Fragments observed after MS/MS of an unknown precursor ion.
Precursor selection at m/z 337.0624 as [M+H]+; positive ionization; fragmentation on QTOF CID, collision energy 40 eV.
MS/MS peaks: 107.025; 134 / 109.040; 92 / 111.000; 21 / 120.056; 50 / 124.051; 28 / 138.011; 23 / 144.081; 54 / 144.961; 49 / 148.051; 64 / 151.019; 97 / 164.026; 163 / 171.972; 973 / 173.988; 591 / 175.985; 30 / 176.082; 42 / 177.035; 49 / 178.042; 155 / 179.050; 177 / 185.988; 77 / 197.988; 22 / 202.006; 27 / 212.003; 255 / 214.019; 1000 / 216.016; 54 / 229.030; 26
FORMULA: C15H14Cl2N4O
SMILES: O=C(NC1CCN(c2ccc(Cl)cc2Cl)C1)c1ccnnc1
